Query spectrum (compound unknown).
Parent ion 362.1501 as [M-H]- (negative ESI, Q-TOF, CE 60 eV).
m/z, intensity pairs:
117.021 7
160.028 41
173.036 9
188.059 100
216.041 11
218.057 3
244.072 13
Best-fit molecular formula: C21H21N3O3. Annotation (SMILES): c12cc(C(=O)N(C)C3CCc4ccccc43)ccc1c(=O)n(CC)c(=O)[nH]2.
